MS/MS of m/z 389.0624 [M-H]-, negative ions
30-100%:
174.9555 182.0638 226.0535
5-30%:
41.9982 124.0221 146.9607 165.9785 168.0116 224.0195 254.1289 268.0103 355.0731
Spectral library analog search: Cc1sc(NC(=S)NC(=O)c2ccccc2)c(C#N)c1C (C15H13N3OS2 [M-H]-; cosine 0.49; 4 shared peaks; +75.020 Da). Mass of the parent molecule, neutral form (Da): 390.0708. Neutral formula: C18H18N2O4S2. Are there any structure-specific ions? 41.9982 = cyanate. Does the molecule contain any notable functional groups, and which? carboxylic acid; amide; benzene ring; thiophene. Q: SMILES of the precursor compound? CC1(C)Cc2c(sc(NC(=S)NC(=O)c3ccccc3)c2C(=O)O)CO1. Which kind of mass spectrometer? Orbitrap ID-X. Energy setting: stepped or merged NCE 20/30/60.
